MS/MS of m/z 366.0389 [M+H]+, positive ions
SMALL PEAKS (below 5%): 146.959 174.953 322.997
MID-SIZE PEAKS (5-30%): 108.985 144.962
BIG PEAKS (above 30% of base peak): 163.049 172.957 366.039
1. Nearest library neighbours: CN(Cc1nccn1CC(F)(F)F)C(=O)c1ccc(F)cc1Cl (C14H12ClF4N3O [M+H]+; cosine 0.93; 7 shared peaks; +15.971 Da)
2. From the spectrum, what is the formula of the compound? C14H12Cl2F3N3O
3. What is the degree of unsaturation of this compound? 8
4. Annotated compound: 2,3-dichloro-N-methyl-N-{[1-(2,2,2-trifluoroethyl)-1H-imidazol-2-yl]methyl}benzamide
5. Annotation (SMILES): C(=O)(c1cccc(Cl)c1Cl)N(C)Cc1nccn1CC(F)(F)F
6. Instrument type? Bruker timsTOF Pro 2
7. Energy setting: stepped 20/40/60 eV
8. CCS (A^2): 173.4
